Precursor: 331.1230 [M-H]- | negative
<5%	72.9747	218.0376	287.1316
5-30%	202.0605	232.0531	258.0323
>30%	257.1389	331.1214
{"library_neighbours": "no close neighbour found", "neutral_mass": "332.1307", "candidate_formulas": "C16H20N4O2S (-1.3 ppm), C13H18F2N4O4 (+2.0 ppm), C8H19ClF2N8O2 (+4.6 ppm); 30 CHNOPSFCl formulas within 5 ppm", "formula": "C16H20N4O2S", "precursor_ion": "C16H19N4O2S-", "smiles": "S(CC(=O)NC(C)(C)C)c1nc(=O)c(-c2ccccc2)c(N)[nH]1", "instrument": "Orbitrap ID-X", "collision_energy": "NCE 20"}
